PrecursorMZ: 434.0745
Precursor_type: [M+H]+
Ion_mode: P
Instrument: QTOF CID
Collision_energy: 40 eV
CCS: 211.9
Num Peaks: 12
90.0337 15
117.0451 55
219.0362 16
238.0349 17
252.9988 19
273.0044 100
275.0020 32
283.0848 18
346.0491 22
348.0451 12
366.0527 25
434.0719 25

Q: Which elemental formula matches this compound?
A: C18H11ClF3N7O
Q: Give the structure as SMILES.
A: O=C(Nc1ccc(-n2cnnn2)cc1)c1cnn(-c2ccc(Cl)cc2)c1C(F)(F)F
